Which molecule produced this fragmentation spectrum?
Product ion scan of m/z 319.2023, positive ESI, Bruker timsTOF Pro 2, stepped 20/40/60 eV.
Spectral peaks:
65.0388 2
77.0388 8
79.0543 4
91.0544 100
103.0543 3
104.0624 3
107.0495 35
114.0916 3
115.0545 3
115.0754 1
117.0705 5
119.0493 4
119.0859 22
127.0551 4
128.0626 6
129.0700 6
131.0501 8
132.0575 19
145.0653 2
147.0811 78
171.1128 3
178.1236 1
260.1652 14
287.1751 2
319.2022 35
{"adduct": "[M+H]+", "diagnostic_ions": "91.0544 = benzyl/tropylium; 77.0388 = phenyl", "formula": "C18H26N2O3", "smiles": "C1CCN(Cc2ccccc2OC2CC2)C1(COC)C(=O)NC", "name": "1-[(2-cyclopropoxyphenyl)methyl]-2-(methoxymethyl)-N-methylpyrrolidine-2-carboxamide"}
